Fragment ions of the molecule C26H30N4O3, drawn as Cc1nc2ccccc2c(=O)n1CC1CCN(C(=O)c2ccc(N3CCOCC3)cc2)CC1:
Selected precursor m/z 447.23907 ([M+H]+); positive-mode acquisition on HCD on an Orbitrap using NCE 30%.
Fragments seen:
strong (>30%): 190.08604
medium (5-30%): 221.10719 264.11304
